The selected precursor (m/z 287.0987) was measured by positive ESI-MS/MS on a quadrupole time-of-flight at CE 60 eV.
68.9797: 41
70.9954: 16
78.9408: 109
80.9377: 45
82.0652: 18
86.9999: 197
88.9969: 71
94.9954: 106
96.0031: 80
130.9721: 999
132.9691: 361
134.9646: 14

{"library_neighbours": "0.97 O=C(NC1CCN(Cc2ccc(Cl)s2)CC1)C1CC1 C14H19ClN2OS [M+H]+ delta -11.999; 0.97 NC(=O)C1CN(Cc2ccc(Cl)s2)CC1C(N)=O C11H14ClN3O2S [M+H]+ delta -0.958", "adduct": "[M+H]+", "formula": "C13H19ClN2OS", "groups": "amide, tertiary amine, piperidine, thiophene, aryl chloride", "smiles": "CCNC(=O)C1CCN(Cc2ccc(Cl)s2)CC1"}
